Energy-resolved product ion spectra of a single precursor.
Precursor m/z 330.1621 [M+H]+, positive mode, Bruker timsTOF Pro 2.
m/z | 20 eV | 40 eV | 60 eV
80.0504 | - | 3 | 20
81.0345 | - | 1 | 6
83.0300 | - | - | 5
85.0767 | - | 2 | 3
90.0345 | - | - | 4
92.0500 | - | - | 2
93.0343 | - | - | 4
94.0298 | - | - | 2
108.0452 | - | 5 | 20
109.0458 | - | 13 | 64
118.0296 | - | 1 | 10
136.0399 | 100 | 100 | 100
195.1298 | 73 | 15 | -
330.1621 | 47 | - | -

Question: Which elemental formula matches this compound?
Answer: C18H20FN3O2
Question: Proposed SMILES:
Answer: Cc1cc(=O)[nH]cc1C(=O)N1CCN(Cc2cccc(F)c2)CC1
